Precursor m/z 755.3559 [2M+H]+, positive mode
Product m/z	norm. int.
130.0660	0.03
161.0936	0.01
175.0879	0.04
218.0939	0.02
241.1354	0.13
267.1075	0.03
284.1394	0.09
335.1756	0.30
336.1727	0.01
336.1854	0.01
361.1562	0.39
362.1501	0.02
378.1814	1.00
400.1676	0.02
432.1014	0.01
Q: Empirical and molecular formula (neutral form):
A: C22H23N3O3
Q: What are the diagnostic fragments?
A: 130.0660 = indolylmethyl (quinolinium)
Q: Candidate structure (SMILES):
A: NC(=O)c1cn(CC(=O)NC2CC(COc3ccccc3)C2)c2ccccc12
Q: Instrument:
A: Bruker timsTOF Pro 2
Q: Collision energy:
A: 40 eV
Q: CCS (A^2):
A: 271.2
